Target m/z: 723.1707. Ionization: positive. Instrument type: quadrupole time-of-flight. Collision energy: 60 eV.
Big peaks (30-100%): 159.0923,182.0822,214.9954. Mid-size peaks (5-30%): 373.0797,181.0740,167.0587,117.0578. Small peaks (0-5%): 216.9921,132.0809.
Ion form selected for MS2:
[2M+Na]+
Identify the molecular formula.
C17H16F2N2O2S
Tentative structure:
CCN(c1ccc2[nH]ccc2c1)S(=O)(=O)Cc1c(F)cccc1F
